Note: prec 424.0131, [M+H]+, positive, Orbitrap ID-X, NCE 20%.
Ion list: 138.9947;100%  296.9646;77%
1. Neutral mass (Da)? 423.0057
2. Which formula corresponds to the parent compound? C17H12Cl3N5O2
3. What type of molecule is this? Benzene and substituted derivatives / Benzophenones
4. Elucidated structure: NC(=O)c1nnn(Cc2cc(Cl)c(C(=O)c3ccc(Cl)cc3)c(Cl)c2)c1N
5. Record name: Carboxyamidotriazole
